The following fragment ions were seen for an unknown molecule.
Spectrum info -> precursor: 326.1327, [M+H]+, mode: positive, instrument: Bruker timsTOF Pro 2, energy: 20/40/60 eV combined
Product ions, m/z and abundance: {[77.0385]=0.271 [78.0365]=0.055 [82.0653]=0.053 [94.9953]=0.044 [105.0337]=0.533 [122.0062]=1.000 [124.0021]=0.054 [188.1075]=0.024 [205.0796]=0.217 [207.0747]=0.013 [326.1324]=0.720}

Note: [M+H]+ assumed; M = 326.1327 - 1.0073 = 325.1254 Da.
Formula: C18H19N3OS, +1.7 ppm, RDBE 11 (one of 46 candidates at 10 ppm).
Fragment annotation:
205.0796 C11H13N2S+, loss of C7H7NO
122.0062 C6H4NS+, loss of C12H16N2O
105.0337 C7H5O+, loss of C11H15N3S; benzoyl
82.0653 C5H8N+, loss of C13H12N2OS
77.0385 C6H5+, loss of C12H15N3OS; phenyl
The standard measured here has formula C18H19N3OS and structure N#Cc1csc(CN2CCC(NC(=O)c3ccccc3)CC2)c1.
